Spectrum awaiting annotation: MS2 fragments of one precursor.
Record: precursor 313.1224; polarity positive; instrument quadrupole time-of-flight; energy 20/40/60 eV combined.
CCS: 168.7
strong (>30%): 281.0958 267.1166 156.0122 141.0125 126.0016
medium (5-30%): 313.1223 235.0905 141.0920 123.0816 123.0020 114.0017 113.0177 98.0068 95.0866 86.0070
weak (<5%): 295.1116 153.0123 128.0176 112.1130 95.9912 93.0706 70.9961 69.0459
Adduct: [M+H]+
Formula: C14H20N2O4S
Smiles: COCc1ncsc1C(=O)NC1(C(=O)O)CCCCCC1
Name: 1-[4-(methoxymethyl)-1,3-thiazole-5-amido]cycloheptane-1-carboxylic acid
